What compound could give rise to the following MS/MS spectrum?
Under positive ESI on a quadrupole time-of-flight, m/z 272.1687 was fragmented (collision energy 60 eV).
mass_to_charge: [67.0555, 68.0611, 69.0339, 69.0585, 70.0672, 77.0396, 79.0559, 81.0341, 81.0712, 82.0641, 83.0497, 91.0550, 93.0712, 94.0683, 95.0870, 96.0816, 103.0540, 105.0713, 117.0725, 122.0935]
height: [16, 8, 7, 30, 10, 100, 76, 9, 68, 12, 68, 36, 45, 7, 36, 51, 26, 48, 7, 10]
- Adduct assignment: [M+H]+
- What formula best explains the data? C14H25NO2S
- Connectivity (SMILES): CC(CNC1C2CCOC2C12CCCC2)S(C)=O
